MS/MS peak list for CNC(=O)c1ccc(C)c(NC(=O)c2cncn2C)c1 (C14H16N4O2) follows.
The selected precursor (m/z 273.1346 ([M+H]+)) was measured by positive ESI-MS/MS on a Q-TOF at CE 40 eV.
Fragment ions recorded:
{"mz_array": [77.039,81.045,82.053,83.061,95.061,104.050,109.040,132.045,145.077,146.061,159.092,160.040,171.083,173.071,186.103,187.087,199.075,213.091,214.098,242.093],
 "intensity_array": [26,85,28,125,41,67,1000,44,85,42,33,190,38,89,42,111,32,23,157,169],
 "assignment": ["C6H5+","C4H5N2+","C4H6N2+","C4H7N2+","","C7H6N+","C5H5N2O+","C8H6NO+","C9H9N2+","C9H8NO+","","C9H6NO2+","","C10H9N2O+","C11H12N3+","","","","C12H12N3O+","C13H12N3O2+"]}
CCS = 163.5
